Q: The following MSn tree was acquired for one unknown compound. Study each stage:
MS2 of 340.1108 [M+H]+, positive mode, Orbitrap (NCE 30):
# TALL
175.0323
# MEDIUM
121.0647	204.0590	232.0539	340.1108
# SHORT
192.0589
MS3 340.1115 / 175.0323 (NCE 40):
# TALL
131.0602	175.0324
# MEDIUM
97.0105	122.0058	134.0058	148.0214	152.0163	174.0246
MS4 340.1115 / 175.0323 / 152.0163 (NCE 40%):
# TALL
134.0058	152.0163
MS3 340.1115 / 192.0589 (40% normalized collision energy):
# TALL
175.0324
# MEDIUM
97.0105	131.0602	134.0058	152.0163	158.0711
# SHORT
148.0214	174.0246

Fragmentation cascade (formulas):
C18H18N3O2S+, minus C9H11NO2 gives C9H7N2S+
C18H18N3O2S+, minus C9H8O2 gives C9H10N3S+
1. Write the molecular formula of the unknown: C18H17N3O2S
2. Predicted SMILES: Cc1ccccc1OCC(=O)NCc1nccnc1-c1ccsc1
